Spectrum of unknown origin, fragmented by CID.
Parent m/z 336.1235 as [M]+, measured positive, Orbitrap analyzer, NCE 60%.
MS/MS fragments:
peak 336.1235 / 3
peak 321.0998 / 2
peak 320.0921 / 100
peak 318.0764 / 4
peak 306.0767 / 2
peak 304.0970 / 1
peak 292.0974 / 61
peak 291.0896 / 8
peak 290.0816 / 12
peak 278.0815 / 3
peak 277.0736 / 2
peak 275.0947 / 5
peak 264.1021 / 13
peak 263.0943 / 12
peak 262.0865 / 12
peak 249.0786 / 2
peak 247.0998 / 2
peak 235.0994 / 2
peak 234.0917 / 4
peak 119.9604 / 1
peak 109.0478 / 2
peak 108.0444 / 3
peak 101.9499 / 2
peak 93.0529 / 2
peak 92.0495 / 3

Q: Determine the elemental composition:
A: C20H18NO4+
Q: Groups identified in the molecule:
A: methoxy; benzene ring; pyridine
Q: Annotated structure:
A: COc1cc2c(cc1OC)-c1cc3ccc4c(c3c[n+]1CC2)OCO4
Q: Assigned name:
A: Epiberberine
